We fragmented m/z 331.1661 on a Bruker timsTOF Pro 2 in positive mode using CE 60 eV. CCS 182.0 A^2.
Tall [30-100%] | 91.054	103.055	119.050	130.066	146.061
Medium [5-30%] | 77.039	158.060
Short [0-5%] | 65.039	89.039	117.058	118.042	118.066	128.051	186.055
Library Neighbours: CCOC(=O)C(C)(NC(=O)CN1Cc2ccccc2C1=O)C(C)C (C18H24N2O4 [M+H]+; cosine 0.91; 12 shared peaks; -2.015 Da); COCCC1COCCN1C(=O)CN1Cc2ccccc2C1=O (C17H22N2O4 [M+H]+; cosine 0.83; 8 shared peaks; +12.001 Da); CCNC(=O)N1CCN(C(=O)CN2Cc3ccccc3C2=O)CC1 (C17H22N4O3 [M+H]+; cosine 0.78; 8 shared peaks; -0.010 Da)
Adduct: [M+H]+
Formula: C18H22N2O4
Fragments: 146.061 C9H8NO+, 130.066 C9H8N+, 91.054 C7H7+
Diagnostic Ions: 77.039 = phenyl
Rdbe: 9
Smiles: Cc1ccc(-c2ocnc2C(=O)NCC(O)C2CCOCC2)cc1
